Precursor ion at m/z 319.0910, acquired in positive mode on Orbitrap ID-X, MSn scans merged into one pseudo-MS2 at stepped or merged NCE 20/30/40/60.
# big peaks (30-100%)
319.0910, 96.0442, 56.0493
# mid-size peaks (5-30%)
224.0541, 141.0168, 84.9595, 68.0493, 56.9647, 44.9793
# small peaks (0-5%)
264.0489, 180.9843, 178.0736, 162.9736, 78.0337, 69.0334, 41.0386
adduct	[M+H]+
formula	C16H15FN2O2S
smiles	O=C(CSc1ccc(F)cc1)N1CC(Oc2ccncc2)C1
